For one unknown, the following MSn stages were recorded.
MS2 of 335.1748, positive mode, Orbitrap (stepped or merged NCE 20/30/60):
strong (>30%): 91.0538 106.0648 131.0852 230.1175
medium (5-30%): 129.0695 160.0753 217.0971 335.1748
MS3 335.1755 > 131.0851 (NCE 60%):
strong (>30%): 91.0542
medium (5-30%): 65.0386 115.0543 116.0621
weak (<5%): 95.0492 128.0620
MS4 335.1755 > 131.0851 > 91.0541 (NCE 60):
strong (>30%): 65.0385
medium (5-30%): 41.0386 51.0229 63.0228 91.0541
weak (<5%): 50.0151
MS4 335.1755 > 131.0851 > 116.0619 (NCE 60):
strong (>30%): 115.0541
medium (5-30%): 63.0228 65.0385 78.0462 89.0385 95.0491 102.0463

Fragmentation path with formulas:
C21H23N2O2+ -(C11H12N2O2)-> C10H11+ -(C3H4)-> C7H7+
C21H23N2O2+ -(C11H12N2O2)-> C10H11+ -(CH3)-> C9H8+
What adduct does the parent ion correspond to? [M+H]+
Which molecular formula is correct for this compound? C21H22N2O2
SMILES: O=C(NCC1CC1c1ccccc1)C1CC(=O)N(c2ccccc2)C1
